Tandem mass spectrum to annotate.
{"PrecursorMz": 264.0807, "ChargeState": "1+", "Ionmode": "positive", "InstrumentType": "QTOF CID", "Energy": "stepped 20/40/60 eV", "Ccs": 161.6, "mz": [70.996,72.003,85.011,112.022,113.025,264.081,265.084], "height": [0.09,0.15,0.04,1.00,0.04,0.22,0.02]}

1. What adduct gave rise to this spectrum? [M+H]+
2. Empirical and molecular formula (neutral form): C12H13N3O2S
3. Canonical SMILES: Cc1csc(CNC(=O)c2cc(C3CC3)on2)n1
